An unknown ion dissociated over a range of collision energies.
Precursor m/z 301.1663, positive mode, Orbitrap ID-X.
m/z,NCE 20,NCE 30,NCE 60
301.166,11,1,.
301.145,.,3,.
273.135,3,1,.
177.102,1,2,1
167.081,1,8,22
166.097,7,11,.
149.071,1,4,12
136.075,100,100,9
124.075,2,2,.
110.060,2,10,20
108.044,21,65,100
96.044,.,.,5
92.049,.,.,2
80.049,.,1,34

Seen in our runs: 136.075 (C8H10NO+) tops the low-energy scan, 108.044 (C6H6NO+) tops the high-energy scan.
1. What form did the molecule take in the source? [M+H]+
2. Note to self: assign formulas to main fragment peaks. 167.081 C8H11N2O2+; 166.097 C8H12N3O+; 149.071 C8H9N2O+; 136.075 C8H10NO+; 110.060 C6H8NO+; 108.044 C6H6NO+; 80.049 C5H6N+
3. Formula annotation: C16H20N4O2
4. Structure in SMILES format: CCOc1ncccc1CNC(=O)c1n[nH]c2c1CCCC2
5. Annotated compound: N-[(2-ETHOXYPYRIDIN-3-YL)METHYL]-4,5,6,7-TETRAHYDRO-1H-INDAZOLE-3-CARBOXAMIDE
